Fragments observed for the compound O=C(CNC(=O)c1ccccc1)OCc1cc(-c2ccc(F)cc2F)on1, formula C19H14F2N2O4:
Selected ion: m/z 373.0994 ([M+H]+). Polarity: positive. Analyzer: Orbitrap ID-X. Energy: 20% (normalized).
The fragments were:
# mass/charge, height, Annotation
105.0332, 100, C7H5O+
134.0598, 17, C8H8NO+
162.0547, 35, C9H8NO2+
212.0517, 3, C10H8F2NO2+
373.0992, 6, C19H15F2N2O4+
